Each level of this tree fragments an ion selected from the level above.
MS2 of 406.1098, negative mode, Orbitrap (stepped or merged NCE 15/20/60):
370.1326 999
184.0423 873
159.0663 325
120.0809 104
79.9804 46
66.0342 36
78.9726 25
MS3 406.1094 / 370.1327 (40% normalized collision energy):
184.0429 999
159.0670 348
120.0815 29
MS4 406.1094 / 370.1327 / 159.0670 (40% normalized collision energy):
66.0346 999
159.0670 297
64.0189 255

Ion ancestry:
C18H21ClN5O2S-, minus ClH gives C18H20N5O2S-, minus C10H13NO2S gives C8H7N4-
{"adduct": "[M+Cl]-", "formula": "C18H21N5O2S", "smiles": "c1ccn(-c2ccc(NCCNS(=O)(=O)c3cc(C)ccc3C)nn2)c1"}
